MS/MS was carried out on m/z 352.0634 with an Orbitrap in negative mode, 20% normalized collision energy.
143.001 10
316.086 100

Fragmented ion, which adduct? [M+Cl]-
Predicted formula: C16H16ClN3O2
Assigned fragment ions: 316.086 C16H15ClN3O2-; 143.001 C5H4ClN2O-
Identify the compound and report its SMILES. O=C1CCC(NC(=O)c2cc(Cl)c[nH]2)C(c2ccccc2)N1
